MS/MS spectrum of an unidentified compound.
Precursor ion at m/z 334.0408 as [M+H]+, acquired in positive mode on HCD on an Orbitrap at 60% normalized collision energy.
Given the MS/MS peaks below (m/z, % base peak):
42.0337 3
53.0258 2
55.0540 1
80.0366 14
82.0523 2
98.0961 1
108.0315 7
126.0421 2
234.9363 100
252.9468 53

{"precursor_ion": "C11H17IN3O+", "formula": "C11H16IN3O", "rdbe": "5", "groups": "amide; piperidine; pyrazole", "smiles": "n1c(C(=O)N2CCCCC2C)c(I)cn1C"}
